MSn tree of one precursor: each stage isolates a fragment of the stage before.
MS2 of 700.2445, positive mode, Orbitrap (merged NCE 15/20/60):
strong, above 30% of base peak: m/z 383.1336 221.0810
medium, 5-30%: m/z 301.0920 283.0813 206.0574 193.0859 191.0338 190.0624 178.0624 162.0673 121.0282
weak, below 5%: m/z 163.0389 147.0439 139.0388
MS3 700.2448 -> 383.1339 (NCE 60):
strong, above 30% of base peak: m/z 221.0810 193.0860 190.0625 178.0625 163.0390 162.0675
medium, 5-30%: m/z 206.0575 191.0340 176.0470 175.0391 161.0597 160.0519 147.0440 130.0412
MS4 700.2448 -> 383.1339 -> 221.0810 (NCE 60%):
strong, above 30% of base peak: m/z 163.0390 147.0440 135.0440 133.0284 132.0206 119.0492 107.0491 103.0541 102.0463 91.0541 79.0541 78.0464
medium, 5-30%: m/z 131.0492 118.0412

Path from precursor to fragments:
C31H42NO17+ -(C13H19NO8)-> C18H23O9+ -(C6H10O5)-> C12H13O4+
ADDUCT: [M+NH4]+
FORMULA: C31H38O17
CLASS: Phenylpropanoids and polyketides > Cinnamic acids and derivatives > Hydroxycinnamic acids and derivatives
SMILES: c1cc(O)ccc1C(=O)OCC1OC(OC2(CO)OC(CO)C(O)C2OC(=O)C=Cc2cc(OC)c(OC)c(OC)c2)C(O)C(O)C1O
NAME: Tenuifoliside A
MAIN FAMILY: Polygalaceae
